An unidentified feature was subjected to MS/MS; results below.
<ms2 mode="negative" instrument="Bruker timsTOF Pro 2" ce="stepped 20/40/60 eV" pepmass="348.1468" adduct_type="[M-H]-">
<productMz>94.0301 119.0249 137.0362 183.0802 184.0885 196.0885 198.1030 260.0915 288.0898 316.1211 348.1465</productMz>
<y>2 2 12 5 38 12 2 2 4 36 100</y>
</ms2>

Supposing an [M-H]- ion, M works out to 348.1468 + 1.0073 = 349.1541 Da.
Within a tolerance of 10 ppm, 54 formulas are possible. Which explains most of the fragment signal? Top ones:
C19H19N5O2 +0.6 ppm, 100%
C16H20FN5O3 -2.7 ppm, 100%
C17H24N3O3P -4.2 ppm, 98%
C18H24ClN3O2 -4.7 ppm, 98%
Fragment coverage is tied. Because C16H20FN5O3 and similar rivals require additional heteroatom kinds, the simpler C19H19N5O2 is chosen (+0.6 ppm; RDBE 13).
Interpretation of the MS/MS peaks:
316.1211 C18H14N5O-, loss of methanol (CH4O)
288.0898 C16H10N5O-, loss of C3H8O
196.0885 C12H10N3-, loss of C7H8N2O2
184.0885 C11H10N3-, loss of C8H8N2O2
137.0362 C6H5N2O2-, loss of C13H13N3
Substructures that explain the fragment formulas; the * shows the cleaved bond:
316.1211 *c1ncccc1C(=O)N1CCCC1c1nc(-c2ccccc2)n[nH]1
196.0885 *CCCC(*)c1nc(-c2ccccc2)n[nH]1
184.0885 *CCC(*)c1nc(-c2ccccc2)n[nH]1
Structure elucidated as COc1ncccc1C(=O)N1CCCC1c1nc(-c2ccccc2)n[nH]1; its formula is C19H19N5O2.
